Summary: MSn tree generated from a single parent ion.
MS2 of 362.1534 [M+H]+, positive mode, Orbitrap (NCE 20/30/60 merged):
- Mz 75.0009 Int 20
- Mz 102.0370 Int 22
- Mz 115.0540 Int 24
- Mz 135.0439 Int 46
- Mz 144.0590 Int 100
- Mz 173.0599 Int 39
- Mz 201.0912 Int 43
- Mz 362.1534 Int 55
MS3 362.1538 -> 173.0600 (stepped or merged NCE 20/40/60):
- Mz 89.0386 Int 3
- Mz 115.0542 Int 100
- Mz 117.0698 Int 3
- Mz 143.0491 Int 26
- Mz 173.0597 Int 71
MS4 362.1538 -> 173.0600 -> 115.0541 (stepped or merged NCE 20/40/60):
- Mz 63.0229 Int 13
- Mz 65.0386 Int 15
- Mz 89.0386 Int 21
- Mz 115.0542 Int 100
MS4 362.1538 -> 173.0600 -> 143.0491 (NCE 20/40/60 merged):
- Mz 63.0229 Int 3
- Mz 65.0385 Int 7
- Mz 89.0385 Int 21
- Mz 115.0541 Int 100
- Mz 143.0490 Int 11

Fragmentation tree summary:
C18H24N3O3S+ -(C7H15N3OS)-> C11H9O2+ -(C2H2O2)-> C9H7+
C18H24N3O3S+ -(C7H15N3OS)-> C11H9O2+ -(CH2O)-> C10H7O+
formula: C18H23N3O3S
smiles: CCCc1nsc(NCC2(c3ccc4c(c3)OCO4)CCOCC2)n1
